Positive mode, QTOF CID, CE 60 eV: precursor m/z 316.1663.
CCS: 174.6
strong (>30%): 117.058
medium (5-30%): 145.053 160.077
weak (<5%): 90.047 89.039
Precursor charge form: [M+H]+
What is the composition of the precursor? C17H22N3O3+
Which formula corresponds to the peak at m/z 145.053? C9H7NO+
If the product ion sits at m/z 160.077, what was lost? C7H12N2O2
What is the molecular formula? C17H21N3O3
Report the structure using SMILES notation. CNC(=O)C1CCCN1C(=O)Cn1ccc2cc(OC)ccc21
